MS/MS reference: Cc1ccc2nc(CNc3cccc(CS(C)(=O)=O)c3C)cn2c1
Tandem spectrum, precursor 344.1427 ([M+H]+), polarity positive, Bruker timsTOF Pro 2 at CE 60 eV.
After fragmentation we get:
92.050 [24]
117.045 [3]
118.066 [2]
119.061 [100]
145.076 [96]
156.081 [2]
157.089 [2]
158.096 [4]
248.119 [2]
264.150 [3]
